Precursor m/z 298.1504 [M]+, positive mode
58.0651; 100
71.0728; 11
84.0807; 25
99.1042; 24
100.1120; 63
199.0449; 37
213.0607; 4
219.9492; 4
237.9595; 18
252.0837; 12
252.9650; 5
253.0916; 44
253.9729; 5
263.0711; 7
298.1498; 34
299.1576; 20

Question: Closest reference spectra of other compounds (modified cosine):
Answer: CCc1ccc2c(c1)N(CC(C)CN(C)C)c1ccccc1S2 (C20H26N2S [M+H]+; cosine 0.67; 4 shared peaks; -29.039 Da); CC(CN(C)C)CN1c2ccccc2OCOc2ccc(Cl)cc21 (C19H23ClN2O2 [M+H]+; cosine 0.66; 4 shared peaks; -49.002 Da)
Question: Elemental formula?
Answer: C18H22N2S
Question: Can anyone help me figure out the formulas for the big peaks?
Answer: 253.0916 C16H15NS+, 199.0449 C12H9NS+, 100.1120 C6H14N+, 84.0807 C5H10N+, 58.0651 C3H8N+
Question: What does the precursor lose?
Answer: C2H7N (dimethylamine or ethylamine) to 253.0916
Question: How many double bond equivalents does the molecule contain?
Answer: 9
Question: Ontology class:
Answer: Phenothiazines
Question: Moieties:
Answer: tertiary amine, aniline nitrogen, benzene ring
Question: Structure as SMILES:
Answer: CC(CN(C)C)CN1c2ccccc2Sc2ccccc21
Question: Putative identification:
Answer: trimeprazine
Question: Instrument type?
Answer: Orbitrap ID-X
Question: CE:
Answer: NCE 15
